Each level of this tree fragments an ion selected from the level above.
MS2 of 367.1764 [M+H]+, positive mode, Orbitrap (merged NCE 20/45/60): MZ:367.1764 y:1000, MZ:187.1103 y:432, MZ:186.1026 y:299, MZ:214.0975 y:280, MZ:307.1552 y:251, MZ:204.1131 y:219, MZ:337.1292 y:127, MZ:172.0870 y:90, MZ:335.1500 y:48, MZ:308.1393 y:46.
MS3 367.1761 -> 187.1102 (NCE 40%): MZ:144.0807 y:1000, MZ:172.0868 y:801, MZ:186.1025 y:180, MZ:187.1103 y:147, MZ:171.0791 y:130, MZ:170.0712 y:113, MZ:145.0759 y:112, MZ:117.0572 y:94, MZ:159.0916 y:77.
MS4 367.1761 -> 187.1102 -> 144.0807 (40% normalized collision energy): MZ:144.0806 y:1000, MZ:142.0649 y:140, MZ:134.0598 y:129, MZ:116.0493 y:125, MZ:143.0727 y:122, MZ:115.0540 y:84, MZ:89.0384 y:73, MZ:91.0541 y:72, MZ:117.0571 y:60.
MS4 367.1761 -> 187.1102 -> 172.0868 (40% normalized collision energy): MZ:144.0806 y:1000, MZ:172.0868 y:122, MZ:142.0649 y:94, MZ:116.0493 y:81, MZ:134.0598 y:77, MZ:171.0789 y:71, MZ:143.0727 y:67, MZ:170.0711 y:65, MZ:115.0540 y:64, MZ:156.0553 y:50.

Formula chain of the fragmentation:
C20H23N4O3+ -(C9H10NO3)-> C11H13N3+ -(CH3N2)-> C10H10N+
C20H23N4O3+ -(C9H10NO3)-> C11H13N3+ -(CH3)-> C10H10N3+
Which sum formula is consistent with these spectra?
C20H22N4O3
Resolved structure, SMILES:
COc1ccc(OC)c(NC(=O)c2c3c(nc4c2c(C)nn4C)CCC3)c1
